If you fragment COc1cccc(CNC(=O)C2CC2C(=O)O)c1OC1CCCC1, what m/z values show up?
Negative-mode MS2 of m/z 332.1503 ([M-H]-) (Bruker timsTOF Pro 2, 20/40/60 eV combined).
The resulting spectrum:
productMz = [84.046, 108.022, 110.025, 123.045, 128.035, 136.041, 196.098, 205.074, 220.098, 263.081, 264.088, 314.141, 332.151];
I = [29, 4, 4, 2, 14, 7, 15, 4, 32, 3, 19, 3, 100];
Ion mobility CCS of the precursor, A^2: 180.4
